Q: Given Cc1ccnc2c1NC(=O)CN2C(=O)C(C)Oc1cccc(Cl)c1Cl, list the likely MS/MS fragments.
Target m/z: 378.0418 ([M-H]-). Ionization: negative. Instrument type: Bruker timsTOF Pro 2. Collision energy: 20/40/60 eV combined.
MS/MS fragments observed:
30-100% | 160.957 [C6H3Cl2O-], 216.078 [C11H10N3O2-]
5-30% | 132.057 [C7H6N3-], 160.051 [C8H6N3O-], 162.068 [C8H8N3O-], 378.042 [C17H14Cl2N3O3-]
0-5% | 124.980 [C6H2ClO-]
